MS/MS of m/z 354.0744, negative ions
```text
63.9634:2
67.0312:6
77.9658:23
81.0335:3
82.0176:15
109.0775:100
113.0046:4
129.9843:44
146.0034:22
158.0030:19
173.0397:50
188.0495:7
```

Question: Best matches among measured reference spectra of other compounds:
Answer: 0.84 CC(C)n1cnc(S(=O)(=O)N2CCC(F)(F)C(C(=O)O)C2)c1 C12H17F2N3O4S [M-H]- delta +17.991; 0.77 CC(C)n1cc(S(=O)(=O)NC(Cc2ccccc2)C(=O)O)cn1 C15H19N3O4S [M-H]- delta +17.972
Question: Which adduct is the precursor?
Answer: [M-H]-
Question: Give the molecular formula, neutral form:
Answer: C12H16F3N3O4S
Question: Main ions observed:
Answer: 158.0030 C4H4N3O2S-; 146.0034 C3H4N3O2S-; 129.9843 C3H2N2O2S-; 109.0775 C6H9N2-; 77.9658 NO2S-
Question: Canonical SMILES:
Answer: CC(C)n1cnc(S(=O)(=O)N2CC(C(=O)O)C(C(F)(F)F)C2)c1
Question: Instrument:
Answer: Bruker timsTOF Pro 2
Question: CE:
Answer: 60 eV
Question: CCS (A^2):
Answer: 166.7
